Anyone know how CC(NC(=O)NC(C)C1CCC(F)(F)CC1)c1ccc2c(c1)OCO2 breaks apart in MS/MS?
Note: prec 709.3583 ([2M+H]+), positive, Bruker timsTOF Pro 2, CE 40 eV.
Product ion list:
- +++, >30%: 149.0605
- ++, 5-30%: 187.1246 [C9H16FN2O+] / 207.1308 [C9H17F2N2O+] / 355.1831 [C18H25F2N2O3+]
- +, <5%: 144.1188 [C8H15FN+] / 233.1474 [C11H19F2N2O+]
